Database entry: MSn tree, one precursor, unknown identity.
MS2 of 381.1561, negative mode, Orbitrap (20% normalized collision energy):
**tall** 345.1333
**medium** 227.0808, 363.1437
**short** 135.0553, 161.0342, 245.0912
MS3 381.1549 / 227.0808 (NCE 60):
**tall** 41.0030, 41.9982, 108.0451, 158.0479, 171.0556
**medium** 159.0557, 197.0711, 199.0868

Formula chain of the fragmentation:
C20H21N4O4-, minus C7H10N2O2 gives C13H11N2O2-
{"adduct": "[M-H]-", "formula": "C20H22N4O4", "smiles": "NC(=O)c1ccccc1NC(=O)CCCCC(=O)Nc1ccccc1C(N)=O"}
